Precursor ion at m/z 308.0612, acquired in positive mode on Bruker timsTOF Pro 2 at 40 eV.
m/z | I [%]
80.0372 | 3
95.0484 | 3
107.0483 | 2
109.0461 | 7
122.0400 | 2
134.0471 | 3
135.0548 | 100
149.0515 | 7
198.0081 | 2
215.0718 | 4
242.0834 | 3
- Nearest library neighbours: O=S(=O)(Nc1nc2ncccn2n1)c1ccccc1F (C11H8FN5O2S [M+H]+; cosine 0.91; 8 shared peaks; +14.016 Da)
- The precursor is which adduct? [M+H]+
- Which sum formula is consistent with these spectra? C12H10FN5O2S
- Which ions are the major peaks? 109.0461 C7H6F+
- Ring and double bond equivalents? 10
- Report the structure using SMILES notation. Cc1c(F)cccc1S(=O)(=O)Nc1nc2ncccn2n1
